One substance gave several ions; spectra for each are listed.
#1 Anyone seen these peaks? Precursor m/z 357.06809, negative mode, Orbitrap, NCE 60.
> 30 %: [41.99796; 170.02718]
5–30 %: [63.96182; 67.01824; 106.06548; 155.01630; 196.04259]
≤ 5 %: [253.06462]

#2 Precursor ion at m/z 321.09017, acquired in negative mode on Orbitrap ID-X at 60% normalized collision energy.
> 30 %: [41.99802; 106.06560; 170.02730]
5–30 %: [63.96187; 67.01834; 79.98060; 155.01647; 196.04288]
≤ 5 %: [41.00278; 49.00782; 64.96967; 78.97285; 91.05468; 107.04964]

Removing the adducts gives 322.0987 from 357.06809 as [M+Cl]-, 322.0974 from 321.09017 as [M-H]-.
{"formula": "C15H18N2O4S", "fragments": "from the [M+Cl]- precursor, 253.06462 C11H13N2O3S-, 67.01824 C4H3O-, 63.96182 O2S-, 41.99796 CNO-", "smiles": "Cc1ccc(S(=O)(=O)NCCCNC(=O)c2ccco2)cc1"}
